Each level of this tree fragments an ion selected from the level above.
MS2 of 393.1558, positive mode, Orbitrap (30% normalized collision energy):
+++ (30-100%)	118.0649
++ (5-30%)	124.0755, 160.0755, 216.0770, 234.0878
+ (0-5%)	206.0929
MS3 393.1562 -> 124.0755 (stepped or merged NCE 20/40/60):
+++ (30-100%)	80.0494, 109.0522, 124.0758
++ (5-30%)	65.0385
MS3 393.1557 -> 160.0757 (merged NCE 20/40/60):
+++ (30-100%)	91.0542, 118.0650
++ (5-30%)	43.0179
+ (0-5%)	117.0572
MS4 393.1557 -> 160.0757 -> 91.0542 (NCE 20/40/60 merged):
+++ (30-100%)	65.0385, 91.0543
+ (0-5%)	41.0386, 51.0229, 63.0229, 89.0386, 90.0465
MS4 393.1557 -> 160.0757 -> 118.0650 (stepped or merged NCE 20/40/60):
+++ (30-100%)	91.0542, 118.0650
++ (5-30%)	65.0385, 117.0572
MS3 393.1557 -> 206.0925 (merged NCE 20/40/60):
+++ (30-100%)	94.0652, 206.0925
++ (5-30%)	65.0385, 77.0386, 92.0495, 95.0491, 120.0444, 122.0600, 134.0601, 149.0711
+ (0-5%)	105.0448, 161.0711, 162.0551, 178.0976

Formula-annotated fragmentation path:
C21H21N4O4+ -(C14H11N3O3)-> C7H10NO+
C21H21N4O4+ -(C11H11N3O3)-> C10H10NO+ -(C3H3NO)-> C7H7+
C21H21N4O4+ -(C11H11N3O3)-> C10H10NO+ -(C2H2O)-> C8H8N+
C21H21N4O4+ -(C11H9NO2)-> C10H12N3O2+
Q: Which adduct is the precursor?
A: [M+H]+
Q: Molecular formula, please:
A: C21H20N4O4
Q: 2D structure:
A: COc1ccccc1NC(=O)Cc1noc(C2Cc3ccccc3N2C(C)=O)n1
